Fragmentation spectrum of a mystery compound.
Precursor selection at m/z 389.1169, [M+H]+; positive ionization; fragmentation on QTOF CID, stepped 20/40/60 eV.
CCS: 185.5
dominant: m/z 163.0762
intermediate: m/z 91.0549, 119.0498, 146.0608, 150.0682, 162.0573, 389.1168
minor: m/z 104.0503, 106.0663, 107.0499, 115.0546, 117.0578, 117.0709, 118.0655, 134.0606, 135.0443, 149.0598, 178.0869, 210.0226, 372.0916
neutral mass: 388.1093
precursor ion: C19H21N2O5S+
fragments: 163.0762 C10H11O2+, 150.0682 C9H10O2+, 146.0608 C9H8NO+, 119.0498 C8H7O+, 91.0549 C7H7+
formula: C19H20N2O5S
rdbe: 11
smiles: O=C1CCc2cc(S(=O)(=O)NCCc3ccc4c(c3)OCCO4)ccc2N1
